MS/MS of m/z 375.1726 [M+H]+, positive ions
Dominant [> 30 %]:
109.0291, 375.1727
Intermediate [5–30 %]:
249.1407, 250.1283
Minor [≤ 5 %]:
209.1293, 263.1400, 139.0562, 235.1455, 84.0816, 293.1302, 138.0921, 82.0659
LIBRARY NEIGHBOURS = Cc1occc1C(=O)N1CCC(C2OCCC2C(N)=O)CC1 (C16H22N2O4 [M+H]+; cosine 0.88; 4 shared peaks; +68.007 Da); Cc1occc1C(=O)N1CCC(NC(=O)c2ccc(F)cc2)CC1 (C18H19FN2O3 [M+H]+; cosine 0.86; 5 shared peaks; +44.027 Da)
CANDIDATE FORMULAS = C20H23FN2O4 (+3.0 ppm), C12H28ClFN6O2S (-3.7 ppm), C10H22ClF3N10 (-4.4 ppm); 91 CHNOPSFCl formulas within 10 ppm
FORMULA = C20H23FN2O4
FRAGMENTS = 249.1407 C14H18FN2O+
SMILES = Cc1occc1C(=O)NC1CCN(C(=O)C(C)Oc2cccc(F)c2)CC1
NAME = N-{1-[2-(3-fluorophenoxy)propanoyl]piperidin-4-yl}-2-methylfuran-3-carboxamide
INSTRUMENT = Bruker timsTOF Pro 2
COLLISION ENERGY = 20 eV
CCS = 189.7
